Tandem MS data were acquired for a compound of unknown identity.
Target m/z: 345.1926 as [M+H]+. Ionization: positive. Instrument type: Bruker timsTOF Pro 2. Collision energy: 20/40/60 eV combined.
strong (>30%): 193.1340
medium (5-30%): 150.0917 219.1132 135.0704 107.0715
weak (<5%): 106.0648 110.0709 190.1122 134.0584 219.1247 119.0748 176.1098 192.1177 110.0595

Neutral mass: 344.1848
Give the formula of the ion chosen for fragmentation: C18H25N4O3+
Assigned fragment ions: 190.1122 C11H14N2O+; 135.0704 C8H9NO+
Write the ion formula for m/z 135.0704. C8H9NO+
Loss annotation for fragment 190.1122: C7H11N2O2
What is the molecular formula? C18H24N4O3
How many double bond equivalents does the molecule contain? 9
Which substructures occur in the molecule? methoxy, aniline nitrogen, urea, benzene ring, piperazine
Molecule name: N-[(3,5-dimethyl-1,2-oxazol-4-yl)methyl]-4-(3-methoxyphenyl)piperazine-1-carboxamide
Connectivity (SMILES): COc1cccc(N2CCN(C(=O)NCc3c(C)noc3C)CC2)c1
